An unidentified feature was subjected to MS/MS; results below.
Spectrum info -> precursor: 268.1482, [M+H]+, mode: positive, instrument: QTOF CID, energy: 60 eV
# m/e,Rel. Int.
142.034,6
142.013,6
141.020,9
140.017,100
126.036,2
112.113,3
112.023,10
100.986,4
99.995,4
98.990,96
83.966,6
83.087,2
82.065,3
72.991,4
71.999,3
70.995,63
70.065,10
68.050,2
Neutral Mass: 267.1405
Precursor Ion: C13H22N3OS+
Fragments: 142.034 C6H8NOS+, 140.017 C6H6NOS+, 112.023 C5H6NS+, 82.065 C5H8N+, 70.065 C4H8N+
Diagnostic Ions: 70.065 = pyrrolinium (proline/pyrrolidine immonium)
Formula: C13H21N3OS
Rdbe: 5
Groups: amide, primary amine, pyrrolidine, thiazole
Smiles: Cc1nc(C(=O)N2CC(C)C(C)(CN)C2)c(C)s1
Name: 1-[(3R,4S)-1-(2,5-dimethyl-1,3-thiazole-4-carbonyl)-3,4-dimethylpyrrolidin-3-yl]methanamine
